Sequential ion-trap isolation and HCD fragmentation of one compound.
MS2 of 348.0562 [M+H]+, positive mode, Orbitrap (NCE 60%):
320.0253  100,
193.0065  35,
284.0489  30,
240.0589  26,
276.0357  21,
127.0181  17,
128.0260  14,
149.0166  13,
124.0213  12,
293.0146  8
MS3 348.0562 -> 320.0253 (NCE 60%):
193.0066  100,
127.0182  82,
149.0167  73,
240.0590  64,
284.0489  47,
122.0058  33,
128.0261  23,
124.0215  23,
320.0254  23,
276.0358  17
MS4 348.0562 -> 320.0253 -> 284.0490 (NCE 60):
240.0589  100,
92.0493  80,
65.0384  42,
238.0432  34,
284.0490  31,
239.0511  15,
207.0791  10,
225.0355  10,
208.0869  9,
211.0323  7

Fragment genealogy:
C16H15ClN3O2S+ -(C2H4)-> C14H11ClN3O2S+ -(ClH)-> C14H10N3O2S+
1. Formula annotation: C16H14ClN3O2S
2. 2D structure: CCOC(=O)c1sc2ncnc(Nc3ccc(Cl)cc3)c2c1C
3. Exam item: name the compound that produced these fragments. ethyl 4-(4-chloroanilino)-5-methylthieno[2,3-d]pyrimidine-6-carboxylate
